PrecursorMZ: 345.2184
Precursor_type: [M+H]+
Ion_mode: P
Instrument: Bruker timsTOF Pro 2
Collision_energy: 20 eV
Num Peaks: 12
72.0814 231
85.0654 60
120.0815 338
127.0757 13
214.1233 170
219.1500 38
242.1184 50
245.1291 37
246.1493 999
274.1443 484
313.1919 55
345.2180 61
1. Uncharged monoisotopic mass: 344.2100
2. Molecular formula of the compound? C20H28N2O3
3. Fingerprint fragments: 120.0815 = phenylalanine immonium
4. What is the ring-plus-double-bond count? 8
5. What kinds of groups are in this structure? amide; methoxy; benzene ring; pyrrolidine
6. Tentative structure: COC1(CC(=O)NC(Cc2ccccc2)C(=O)N2CCCC2)CCC1
